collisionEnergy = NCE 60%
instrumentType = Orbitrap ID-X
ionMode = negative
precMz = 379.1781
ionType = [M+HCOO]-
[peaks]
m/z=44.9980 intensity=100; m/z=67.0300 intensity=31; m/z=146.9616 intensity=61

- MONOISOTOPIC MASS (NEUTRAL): 334.1794
- Candidate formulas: C14H27ClF4N2 (0.0 ppm), C20H22N4O (+1.6 ppm), C18H27N2O2P (-3.3 ppm), C12H26F4N4S (-4.6 ppm); 17 CHNOPSFCl formulas within 5 ppm
- What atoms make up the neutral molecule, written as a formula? C20H22N4O
- Substructures: amide, benzene ring, pyridine
- Structure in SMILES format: CCCN(C(=O)c1ccc2nncn2c1)C1CCc2ccccc2C1
